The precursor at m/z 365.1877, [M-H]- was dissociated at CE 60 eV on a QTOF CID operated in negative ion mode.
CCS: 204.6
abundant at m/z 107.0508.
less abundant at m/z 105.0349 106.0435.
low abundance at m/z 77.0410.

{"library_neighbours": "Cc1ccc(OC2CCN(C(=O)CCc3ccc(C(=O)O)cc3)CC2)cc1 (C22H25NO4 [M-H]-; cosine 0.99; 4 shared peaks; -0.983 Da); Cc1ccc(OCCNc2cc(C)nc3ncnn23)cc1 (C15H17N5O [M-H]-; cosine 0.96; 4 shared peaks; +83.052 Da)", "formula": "C22H26N2O3", "smiles": "Cc1ccc(OCCCC(=O)Nc2ccc(C(=O)N3CCCC3)cc2)cc1"}
